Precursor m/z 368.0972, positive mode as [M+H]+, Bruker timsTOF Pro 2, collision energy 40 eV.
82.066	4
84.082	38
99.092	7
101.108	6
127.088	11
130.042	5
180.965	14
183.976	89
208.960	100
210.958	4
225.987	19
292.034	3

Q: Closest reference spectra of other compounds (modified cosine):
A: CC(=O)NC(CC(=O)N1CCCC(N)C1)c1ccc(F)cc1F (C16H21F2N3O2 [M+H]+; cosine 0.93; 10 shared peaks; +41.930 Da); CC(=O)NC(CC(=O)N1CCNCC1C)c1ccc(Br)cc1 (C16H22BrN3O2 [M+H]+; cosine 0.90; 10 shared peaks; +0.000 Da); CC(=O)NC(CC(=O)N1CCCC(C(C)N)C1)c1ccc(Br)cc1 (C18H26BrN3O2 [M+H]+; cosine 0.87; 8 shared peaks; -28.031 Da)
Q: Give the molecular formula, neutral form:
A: C16H22BrN3O2
Q: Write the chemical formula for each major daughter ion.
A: 225.987 C9H9BrNO+; 208.960 C9H6BrO+; 183.976 C7H7BrN+; 180.965 C8H6Br+; 127.088 C6H11N2O+; 101.108 C5H13N2+; 99.092 C5H11N2+; 84.082 C5H10N+
Q: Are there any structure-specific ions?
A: 84.082 = tetrahydropyridinium (piperidine type)
Q: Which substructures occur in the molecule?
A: amide; primary amine; benzene ring; piperidine; aryl bromide
Q: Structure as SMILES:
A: N1(C(=O)CC(NC(C)=O)c2ccc(Br)cc2)CCCC(N)C1
